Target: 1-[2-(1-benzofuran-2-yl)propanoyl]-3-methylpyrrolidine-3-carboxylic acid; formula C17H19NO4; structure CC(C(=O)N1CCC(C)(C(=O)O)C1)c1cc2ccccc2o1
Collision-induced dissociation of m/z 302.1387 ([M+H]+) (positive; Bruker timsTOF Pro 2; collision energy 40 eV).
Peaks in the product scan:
82.0657|45
84.0812|453
85.0650|21
91.0548|33
110.0606|29
112.0764|83
115.0549|102
117.0705|253
127.0544|43
128.0711|146
130.0864|54
145.0651|1000
CCS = 171.3
